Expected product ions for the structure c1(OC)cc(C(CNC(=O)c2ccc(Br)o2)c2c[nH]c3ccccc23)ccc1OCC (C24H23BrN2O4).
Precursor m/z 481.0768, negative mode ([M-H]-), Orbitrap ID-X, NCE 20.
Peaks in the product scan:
'187.9335' '100'
'78.9180' '91'
'481.0741' '83'
'41.9979' '80'
'250.0855' '16'
'335.1379' '10'
